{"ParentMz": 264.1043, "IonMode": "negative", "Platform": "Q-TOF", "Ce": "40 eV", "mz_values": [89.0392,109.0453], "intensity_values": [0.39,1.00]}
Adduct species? [M-H]-
Suggest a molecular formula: C14H16FNO3
Formula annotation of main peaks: 109.0453 C7H6F-, 89.0392 C7H5-
SMILES: Cc1ccc(C(=O)NC2(C(=O)O)CCCC2)cc1F
